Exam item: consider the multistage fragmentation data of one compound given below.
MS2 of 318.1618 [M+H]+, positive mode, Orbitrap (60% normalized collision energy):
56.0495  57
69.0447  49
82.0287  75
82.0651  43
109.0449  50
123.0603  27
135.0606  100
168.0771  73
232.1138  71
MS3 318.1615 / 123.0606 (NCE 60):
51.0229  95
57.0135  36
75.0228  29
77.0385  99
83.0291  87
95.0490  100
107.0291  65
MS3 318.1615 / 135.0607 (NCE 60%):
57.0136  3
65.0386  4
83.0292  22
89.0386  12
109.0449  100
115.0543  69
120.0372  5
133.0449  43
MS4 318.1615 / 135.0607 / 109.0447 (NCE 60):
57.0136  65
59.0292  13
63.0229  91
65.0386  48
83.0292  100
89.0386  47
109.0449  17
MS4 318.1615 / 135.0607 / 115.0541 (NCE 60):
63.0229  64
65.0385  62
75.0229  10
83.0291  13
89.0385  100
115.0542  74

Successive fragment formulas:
C17H21FN3O2+, minus C9H13N3O2 gives C8H8F+
C17H21FN3O2+, minus C8H13N3O2 gives C9H8F+, minus C2H2 gives C7H6F+
C17H21FN3O2+, minus C8H13N3O2 gives C9H8F+, minus FH gives C9H7+
Chemical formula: C17H20FN3O2. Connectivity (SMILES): Cn1c(N2CCC(c3cccc(F)c3)CC2)cc(=O)n(C)c1=O.
